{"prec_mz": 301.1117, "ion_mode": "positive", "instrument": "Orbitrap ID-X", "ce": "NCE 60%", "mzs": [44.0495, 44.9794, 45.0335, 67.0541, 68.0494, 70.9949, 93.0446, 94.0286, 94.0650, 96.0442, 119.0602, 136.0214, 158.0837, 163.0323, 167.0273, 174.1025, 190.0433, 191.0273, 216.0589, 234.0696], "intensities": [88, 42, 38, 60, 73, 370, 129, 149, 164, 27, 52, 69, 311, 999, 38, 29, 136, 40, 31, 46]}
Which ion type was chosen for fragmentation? [M+H]+. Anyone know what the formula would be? C15H16N4OS. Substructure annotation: amide; thiazole. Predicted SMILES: O=C(Cc1csc(-n2cccc2)n1)NCCn1cccc1.
